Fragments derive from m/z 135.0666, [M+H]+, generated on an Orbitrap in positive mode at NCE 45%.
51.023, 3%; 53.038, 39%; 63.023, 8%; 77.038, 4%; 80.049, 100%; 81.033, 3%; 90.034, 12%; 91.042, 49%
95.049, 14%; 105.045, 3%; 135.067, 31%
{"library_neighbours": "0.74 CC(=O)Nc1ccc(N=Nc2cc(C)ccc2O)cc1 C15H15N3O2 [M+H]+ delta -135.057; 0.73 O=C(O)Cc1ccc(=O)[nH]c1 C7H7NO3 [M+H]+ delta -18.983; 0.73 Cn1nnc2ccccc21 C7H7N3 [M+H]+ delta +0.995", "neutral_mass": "134.0592", "formula": "C6H6N4", "diagnostic_ions": "77.038 = phenyl", "smiles": "Nn1nnc2ccccc21", "name": "1-aminobenzotriazole"}
